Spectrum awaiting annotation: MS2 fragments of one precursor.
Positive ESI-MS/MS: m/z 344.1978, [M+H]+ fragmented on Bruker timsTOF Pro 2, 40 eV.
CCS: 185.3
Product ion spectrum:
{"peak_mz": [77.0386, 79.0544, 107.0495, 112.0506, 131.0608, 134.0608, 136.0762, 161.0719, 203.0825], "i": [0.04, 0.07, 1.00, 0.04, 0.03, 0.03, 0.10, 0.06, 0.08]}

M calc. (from [M+H]+): 344.1978 - 1.0073 = 343.1905 Da
Only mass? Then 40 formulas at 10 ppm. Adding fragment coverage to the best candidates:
C12H25N9OS +0.7 ppm, 100%
C19H25N3O3 +2.7 ppm, 100%
C14H26ClN7O +5.2 ppm, 94%
Equal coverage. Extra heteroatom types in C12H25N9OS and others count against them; C19H25N3O3 stands (+2.7 ppm, RDBE 9).
The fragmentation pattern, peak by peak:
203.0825 C11H11N2O2+, loss of C8H15NO
161.0719 C9H9N2O+, loss of C10H17NO2
136.0762 C8H10NO+, loss of C11H16N2O2
112.0506 C4H6N3O+, loss of C15H20O2
107.0495 C7H7O+, loss of C12H19N3O2
79.0544 C6H7+, loss of C13H19N3O3
77.0386 C6H5+, loss of C13H21N3O3; phenyl
Possible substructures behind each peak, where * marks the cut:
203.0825 *C(c1noc(C)n1)c1ccccc1OC
136.0762 *NC(*)c1ccccc1OC
112.0506 *NC(*)c1noc(C)n1
107.0495 *c1ccccc1OC
Spectrum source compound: COc1ccccc1C(NC(=O)CCC1CCCC1)c1noc(C)n1, C19H25N3O3.
Remember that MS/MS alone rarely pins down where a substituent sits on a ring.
